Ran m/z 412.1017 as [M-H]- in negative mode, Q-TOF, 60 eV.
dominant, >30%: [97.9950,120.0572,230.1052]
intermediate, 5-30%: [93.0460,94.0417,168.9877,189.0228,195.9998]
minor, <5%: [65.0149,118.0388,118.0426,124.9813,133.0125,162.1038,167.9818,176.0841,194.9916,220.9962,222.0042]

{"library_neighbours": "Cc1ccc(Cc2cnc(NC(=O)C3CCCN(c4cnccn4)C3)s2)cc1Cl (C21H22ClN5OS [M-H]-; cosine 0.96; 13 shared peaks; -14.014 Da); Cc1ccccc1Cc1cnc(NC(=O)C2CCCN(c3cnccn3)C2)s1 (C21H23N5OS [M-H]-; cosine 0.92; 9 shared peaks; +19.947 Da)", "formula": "C20H20ClN5OS", "name": "N-{5-[(3-chlorophenyl)methyl]-1,3-thiazol-2-yl}-1-(pyrazin-2-yl)piperidine-3-carboxamide", "smiles": "O=C(Nc1ncc(Cc2cccc(Cl)c2)s1)C1CCCN(c2cnccn2)C1"}
